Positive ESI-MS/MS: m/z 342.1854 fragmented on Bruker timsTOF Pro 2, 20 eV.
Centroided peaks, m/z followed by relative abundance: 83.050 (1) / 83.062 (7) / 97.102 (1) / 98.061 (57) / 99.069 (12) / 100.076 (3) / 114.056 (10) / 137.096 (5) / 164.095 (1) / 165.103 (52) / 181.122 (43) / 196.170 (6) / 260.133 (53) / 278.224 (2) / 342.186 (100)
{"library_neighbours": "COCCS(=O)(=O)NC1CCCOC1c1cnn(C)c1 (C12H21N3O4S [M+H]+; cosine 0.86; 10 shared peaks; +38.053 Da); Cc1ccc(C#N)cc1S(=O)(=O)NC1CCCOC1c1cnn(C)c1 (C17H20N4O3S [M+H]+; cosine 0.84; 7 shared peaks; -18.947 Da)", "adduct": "[M+H]+", "candidate_formulas": "C16H27N3O3S (+2.4 ppm), C14H29F2N3S2 (+3.0 ppm), C19H23F4N (+4.3 ppm), C16H27F4NS (-5.6 ppm), C13H23N7O4 (-8.9 ppm); 40 CHNOPSFCl formulas within 10 ppm", "formula": "C16H27N3O3S", "rdbe": "5", "smiles": "Cn1cc(C2OCCCC2NS(=O)(=O)CC2CCCCC2)cn1"}
